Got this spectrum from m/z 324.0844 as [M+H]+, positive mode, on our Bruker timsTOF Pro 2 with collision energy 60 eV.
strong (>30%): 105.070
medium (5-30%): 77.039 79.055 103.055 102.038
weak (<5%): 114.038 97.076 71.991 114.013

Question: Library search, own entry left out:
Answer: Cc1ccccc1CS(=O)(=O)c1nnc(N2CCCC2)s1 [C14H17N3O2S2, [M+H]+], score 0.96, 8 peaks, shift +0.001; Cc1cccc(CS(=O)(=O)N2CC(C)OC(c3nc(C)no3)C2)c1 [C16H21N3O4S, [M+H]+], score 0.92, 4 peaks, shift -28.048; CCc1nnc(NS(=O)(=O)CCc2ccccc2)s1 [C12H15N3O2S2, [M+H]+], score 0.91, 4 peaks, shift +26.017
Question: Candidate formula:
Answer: C14H17N3O2S2
Question: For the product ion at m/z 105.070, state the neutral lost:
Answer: C6H9N3O2S2
Question: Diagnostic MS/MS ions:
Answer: 77.039 = phenyl
Question: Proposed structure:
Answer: Cc1ccc(CS(=O)(=O)c2nnc(N3CCCC3)s2)cc1
